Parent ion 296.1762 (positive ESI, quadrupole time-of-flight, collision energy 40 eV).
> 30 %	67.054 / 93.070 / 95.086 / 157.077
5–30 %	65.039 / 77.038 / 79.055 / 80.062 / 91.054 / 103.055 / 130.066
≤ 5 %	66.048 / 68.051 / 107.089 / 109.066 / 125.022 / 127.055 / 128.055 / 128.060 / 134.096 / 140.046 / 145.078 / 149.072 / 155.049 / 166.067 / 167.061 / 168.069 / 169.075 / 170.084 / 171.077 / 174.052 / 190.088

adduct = [M+H]+
fragments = 157.077 C10H9N2+; 95.086 C7H11+; 93.070 C7H9+; 77.038 C6H5+; 67.054 C5H7+
diagnostic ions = 77.038 = phenyl
formula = C18H21N3O
smiles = O=C(Cn1cc(-c2ccccc2)cn1)NC(C1CC1)C1CC1
